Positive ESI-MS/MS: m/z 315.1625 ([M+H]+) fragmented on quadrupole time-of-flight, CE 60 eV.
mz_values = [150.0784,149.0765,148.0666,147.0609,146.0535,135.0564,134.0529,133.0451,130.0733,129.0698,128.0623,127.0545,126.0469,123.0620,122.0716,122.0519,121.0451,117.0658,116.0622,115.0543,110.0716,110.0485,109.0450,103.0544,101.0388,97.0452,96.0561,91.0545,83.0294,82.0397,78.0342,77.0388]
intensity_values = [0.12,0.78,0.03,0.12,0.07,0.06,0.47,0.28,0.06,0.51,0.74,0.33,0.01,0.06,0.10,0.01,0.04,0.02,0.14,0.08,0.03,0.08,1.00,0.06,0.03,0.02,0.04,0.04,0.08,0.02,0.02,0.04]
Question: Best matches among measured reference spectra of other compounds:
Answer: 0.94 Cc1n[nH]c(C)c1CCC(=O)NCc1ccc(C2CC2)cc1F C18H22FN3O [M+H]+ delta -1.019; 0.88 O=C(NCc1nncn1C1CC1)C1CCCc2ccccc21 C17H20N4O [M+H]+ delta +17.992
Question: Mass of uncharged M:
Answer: 314.1543
Question: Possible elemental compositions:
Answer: C14H20F2N4O2 (-0.7 ppm), C17H19FN4O (+3.0 ppm), C9H23FN6O3S (+5.0 ppm); 35 CHNOPSFCl formulas within 10 ppm
Question: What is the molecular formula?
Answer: C17H19FN4O
Question: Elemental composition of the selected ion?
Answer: C17H20FN4O+
Question: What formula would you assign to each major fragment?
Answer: 149.0765 C10H10F+, 134.0529 C9H7F+, 129.0698 C10H9+, 127.0545 C10H7+, 109.0450 C7H6F+
Question: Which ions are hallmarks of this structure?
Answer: 109.0450 = fluorobenzyl
Question: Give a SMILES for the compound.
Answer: O=C(NCc1ccc(C2CC2)cc1F)C1CCc2nncn2C1
